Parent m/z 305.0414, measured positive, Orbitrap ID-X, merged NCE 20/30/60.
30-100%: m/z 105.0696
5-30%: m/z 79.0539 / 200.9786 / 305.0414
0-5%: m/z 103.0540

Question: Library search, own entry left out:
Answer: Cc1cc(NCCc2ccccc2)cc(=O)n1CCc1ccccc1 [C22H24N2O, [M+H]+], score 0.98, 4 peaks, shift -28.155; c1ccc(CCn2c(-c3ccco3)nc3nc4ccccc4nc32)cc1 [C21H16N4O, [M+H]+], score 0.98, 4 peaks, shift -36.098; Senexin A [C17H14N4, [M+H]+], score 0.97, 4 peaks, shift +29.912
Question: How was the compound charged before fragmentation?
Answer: [M+H]+
Question: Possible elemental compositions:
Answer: C14H12N2O2S2 (+0.3 ppm), C9H15F2O5PS (-1.5 ppm), C11H13FN2O3S2 (-3.4 ppm), C9H7F3N6OS (-4.2 ppm), C11H5FN6O4 (-5.0 ppm); 36 CHNOPSFCl formulas within 5 ppm
Question: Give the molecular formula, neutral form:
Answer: C14H12N2O2S2
Question: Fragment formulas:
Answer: 200.9786 C6H5N2O2S2+, 105.0696 C8H9+, 79.0539 C6H7+
Question: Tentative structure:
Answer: Cc1ccc(CSc2nc3[nH]c(O)cc(=O)c3s2)cc1
